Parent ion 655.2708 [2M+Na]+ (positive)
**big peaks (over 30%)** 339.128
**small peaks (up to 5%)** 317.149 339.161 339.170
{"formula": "C15H19F3N2O2", "instrument": "Bruker timsTOF Pro 2", "collision_energy": "20 eV", "ccs": "230.5"}
